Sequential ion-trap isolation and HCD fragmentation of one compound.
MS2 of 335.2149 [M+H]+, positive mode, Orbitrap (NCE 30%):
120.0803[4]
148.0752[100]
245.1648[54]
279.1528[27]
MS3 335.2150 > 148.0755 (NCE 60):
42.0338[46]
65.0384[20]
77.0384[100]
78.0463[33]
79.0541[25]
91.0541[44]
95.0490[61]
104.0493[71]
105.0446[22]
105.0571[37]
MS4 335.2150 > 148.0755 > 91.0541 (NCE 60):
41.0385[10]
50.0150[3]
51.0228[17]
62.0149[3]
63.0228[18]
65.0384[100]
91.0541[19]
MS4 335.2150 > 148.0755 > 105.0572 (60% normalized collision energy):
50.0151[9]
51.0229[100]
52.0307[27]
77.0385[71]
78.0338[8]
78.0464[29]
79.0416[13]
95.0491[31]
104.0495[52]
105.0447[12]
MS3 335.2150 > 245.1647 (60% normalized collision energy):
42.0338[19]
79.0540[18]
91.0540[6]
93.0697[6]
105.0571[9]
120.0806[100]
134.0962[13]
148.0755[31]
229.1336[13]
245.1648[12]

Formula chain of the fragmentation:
C19H31N2OS+ -(C10H21NS)-> C9H10NO+ -(C2H3NO)-> C7H7+
C19H31N2OS+ -(C10H21NS)-> C9H10NO+ -(C2H3O)-> C7H7N+
C19H31N2OS+ -(C4H10S)-> C15H21N2O+
1. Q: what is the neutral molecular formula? C19H30N2OS
2. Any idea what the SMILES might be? CN(C)c1cccc(C(=O)N2CCCCC2CSC(C)(C)C)c1
